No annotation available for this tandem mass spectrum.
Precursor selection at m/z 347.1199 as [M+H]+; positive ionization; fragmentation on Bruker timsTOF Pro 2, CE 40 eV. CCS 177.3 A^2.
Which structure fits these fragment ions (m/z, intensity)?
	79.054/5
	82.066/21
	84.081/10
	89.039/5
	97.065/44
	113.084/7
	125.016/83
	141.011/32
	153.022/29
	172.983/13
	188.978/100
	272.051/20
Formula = C15H23ClN2O3S
Smiles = N(C)(C)C1(CNS(=O)(=O)c2ccc(C)cc2Cl)CCOCC1
